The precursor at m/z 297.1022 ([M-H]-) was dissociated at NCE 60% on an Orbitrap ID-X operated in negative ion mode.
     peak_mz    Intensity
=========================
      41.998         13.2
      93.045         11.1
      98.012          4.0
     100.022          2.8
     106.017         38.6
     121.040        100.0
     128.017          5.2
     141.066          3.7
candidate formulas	C13H11FN8 (+1.4 ppm), C12H18N4O3S (-1.6 ppm), C13H24Cl2O3 (-2.6 ppm), C12H21ClF2N2S (+4.3 ppm), C12H16ClFN6 (-4.8 ppm); 18 CHNOPSFCl formulas within 5 ppm
formula	C12H18N4O3S
fragments	121.040 C6H5N2O-; 93.045 C5H5N2-; 41.998 CNO-
rdbe	6
smiles	CNC(=O)c1ccsc1NC(=O)NC(C(N)=O)C(C)C
